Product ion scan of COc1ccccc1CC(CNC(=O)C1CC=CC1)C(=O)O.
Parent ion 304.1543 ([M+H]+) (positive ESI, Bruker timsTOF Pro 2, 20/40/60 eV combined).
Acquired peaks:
x = 91.055; y = 43 / x = 95.050; y = 2 / x = 104.063; y = 2 / x = 107.050; y = 5 / x = 112.076; y = 5 / x = 115.055; y = 8 / x = 117.071; y = 4 / x = 119.086; y = 6 / x = 121.066; y = 17 / x = 131.050; y = 4 / x = 132.058; y = 8 / x = 135.081; y = 3 / x = 147.081; y = 23 / x = 163.076; y = 7 / x = 175.076; y = 100 / x = 192.103; y = 29 / x = 210.113; y = 4 / x = 258.149; y = 4 / x = 286.145; y = 38
